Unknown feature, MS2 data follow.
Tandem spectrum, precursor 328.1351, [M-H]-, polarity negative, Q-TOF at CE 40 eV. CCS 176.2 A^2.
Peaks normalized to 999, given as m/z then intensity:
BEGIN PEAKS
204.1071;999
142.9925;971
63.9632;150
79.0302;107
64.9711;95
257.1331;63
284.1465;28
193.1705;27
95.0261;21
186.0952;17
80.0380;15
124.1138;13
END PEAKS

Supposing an [M-H]- ion, M works out to 328.1351 + 1.0073 = 329.1424 Da.
Tolerance 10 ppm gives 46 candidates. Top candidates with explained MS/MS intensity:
C14H23N3O4S +4.4 ppm, 100%
C9H21F2N7O2S -6.6 ppm, 100%
C10H25FN5O2PS -8.2 ppm, 100%
Parsimony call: C14H23N3O4S (+4.4 ppm, RDBE 5) beats C9H21F2N7O2S, which covers the fragments equally but needs more heteroatom kinds.
Main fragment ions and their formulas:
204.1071 C9H18NO2S-, loss of C5H4N2O2
142.9925 C4H3N2O2S-, loss of C10H19NO2
79.0302 C4H3N2-, loss of C10H19NO4S
64.9711 HO2S-, loss of C14H21N3O2
63.9632 O2S-, loss of C14H22N3O2
ID: CC1(C)CCC(C)(C)N(S(=O)(=O)c2cnn(CC(=O)O)c2)C1  FORMULA: C14H23N3O4S
